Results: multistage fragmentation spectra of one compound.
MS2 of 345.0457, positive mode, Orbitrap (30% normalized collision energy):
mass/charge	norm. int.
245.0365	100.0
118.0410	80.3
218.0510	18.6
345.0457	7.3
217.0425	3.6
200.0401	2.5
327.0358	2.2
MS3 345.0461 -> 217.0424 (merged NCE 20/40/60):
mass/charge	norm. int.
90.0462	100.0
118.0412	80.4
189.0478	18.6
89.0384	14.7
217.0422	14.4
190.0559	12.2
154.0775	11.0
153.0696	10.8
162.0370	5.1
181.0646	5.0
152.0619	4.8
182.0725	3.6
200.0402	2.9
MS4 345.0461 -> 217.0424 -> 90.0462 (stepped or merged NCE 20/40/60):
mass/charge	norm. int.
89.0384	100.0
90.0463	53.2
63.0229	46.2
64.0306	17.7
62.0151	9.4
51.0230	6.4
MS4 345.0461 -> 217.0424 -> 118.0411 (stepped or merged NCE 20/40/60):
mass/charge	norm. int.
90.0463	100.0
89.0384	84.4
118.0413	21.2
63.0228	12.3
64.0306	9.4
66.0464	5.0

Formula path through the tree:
C17H14ClN2O2S+ -(C6H5ClO)-> C11H9N2OS+ -(C4H3N2OS)-> C7H6+
C17H14ClN2O2S+ -(C6H5ClO)-> C11H9N2OS+ -(C3H3N2S)-> C8H6O+
adduct	[M+H]+
formula	C17H13ClN2O2S
name	4-[(4-chlorophenoxy)methyl]-N-(1,3-thiazol-2-yl)benzamide
smiles	O=C(Nc1nccs1)c1ccc(COc2ccc(Cl)cc2)cc1
